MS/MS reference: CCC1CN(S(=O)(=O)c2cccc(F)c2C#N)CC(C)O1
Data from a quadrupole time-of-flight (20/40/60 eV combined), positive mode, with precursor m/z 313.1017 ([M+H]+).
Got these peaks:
STRONG (30-100%):
259.0555, 241.0455, 201.0139, 129.1154
MEDIUM (5-30%):
255.0610, 148.0315, 120.0250, 84.0815
Collision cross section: 181.1
